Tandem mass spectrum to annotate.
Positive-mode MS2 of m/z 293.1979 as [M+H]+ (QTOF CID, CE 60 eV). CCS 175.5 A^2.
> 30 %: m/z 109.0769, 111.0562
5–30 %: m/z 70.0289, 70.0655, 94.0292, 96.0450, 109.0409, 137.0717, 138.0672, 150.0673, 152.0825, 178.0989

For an [M+H]+ ion, the uncharged species has mass 293.1979 - 1.0073 = 292.1906 Da.
How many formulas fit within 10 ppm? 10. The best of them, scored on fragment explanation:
C8H24N10S 0.0 ppm, 18%
C15H24N4O2 +2.4 ppm, 100%
C10H25ClN8 +5.3 ppm, 14%
C8H21FN10O +7.7 ppm, 71%
In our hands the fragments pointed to C15H24N4O2: +2.4 ppm, RDBE 6.
Peak-by-peak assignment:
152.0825 C7H10N3O+, loss of C8H15NO
137.0717 C7H9N2O+, loss of C8H16N2O
111.0562 C5H7N2O+, loss of C10H18N2O
109.0769 C6H9N2+, loss of C9H16N2O2
96.0450 C5H6NO+, loss of C10H19N3O
The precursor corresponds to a C15H24N4O2 species with structure COc1cc(N2CCN(CCOC3CCC3)CC2)ncn1.
